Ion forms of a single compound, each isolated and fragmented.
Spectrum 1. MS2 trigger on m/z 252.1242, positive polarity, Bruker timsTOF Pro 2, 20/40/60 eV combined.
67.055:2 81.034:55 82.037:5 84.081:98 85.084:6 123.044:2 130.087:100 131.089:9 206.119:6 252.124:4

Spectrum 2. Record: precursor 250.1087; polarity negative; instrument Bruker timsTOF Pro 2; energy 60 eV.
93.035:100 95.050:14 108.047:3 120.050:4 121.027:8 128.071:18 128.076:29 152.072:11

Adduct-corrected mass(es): 251.1169 from 252.1242 as [M+H]+, 251.1160 from 250.1087 as [M-H]-.
FORMULA: C13H17NO4
FRAGMENTS: from the [M-H]- precursor, 152.072 C8H10NO2-, 128.071 C6H10NO2-, 95.050 C6H7O-, 93.035 C6H5O-
SMILES: O=C(O)C1CCCCN1C(=O)CCc1ccco1
